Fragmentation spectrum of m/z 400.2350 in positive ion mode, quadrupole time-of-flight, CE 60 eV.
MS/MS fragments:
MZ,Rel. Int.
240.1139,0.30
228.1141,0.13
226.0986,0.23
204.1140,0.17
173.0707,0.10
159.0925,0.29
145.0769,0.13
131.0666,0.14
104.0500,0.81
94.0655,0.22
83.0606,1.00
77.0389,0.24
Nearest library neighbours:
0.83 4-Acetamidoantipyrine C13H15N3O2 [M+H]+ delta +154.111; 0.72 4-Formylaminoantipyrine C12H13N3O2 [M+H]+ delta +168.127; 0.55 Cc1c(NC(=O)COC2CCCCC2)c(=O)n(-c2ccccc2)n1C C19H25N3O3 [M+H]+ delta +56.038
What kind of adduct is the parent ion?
[M+H]+
What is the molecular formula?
C21H29N5O3
What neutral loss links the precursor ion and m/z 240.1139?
C7H16N2O2
Hallmark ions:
77.0389 = phenyl
Give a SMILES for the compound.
Cc1c(NC(=O)CCNC(=O)NC2CCCCC2)c(=O)n(-c2ccccc2)n1C
